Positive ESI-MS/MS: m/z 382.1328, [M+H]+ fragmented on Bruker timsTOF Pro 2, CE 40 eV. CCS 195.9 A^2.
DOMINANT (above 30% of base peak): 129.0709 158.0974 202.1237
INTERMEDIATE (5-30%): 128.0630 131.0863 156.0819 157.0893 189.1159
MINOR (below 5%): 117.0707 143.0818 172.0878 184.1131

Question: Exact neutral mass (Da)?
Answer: 381.1244
Question: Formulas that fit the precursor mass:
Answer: C13H26F3NO4S2 (0.0 ppm), C21H20ClN3O2 (+2.9 ppm), C14H14F3N9O (-4.8 ppm), C14H27Cl2F2NO4 (-7.9 ppm); 115 CHNOPSFCl formulas within 10 ppm
Question: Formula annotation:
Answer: C21H20ClN3O2
Question: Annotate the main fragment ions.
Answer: 202.1237 C13H16NO+, 172.0878 C10H10N3+, 158.0974 C11H12N+, 157.0893 C11H11N+, 156.0819 C11H10N+, 131.0863 C10H11+, 129.0709 C10H9+, 128.0630 C10H8+
Question: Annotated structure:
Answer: c1(-c2noc(CN3CCOC4(CCc5ccccc54)C3)n2)ccc(Cl)cc1
